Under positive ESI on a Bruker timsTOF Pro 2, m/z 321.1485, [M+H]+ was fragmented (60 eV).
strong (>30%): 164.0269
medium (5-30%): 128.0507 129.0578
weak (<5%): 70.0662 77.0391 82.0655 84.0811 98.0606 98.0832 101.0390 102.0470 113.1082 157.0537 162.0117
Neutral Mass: 320.1404
Precursor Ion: C16H22ClN4O+
Fragments: 164.0269 C9H7ClN+, 129.0578 C9H7N+, 128.0507 C9H6N+, 101.0390 C8H5+
Formula: C16H21ClN4O
Rdbe: 8
Groups: amide, primary amine, tertiary amine, benzene ring, indole, piperazine, aryl chloride
Smiles: N1(C(=O)Cc2c[nH]c3cc(Cl)ccc23)CCN(C)CC1CN
